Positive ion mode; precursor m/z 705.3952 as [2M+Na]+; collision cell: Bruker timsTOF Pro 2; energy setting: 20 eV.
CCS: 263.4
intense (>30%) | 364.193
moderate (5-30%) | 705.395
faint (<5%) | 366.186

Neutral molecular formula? C18H31NO3S. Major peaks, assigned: 364.193 C18H31NNaO3S+.
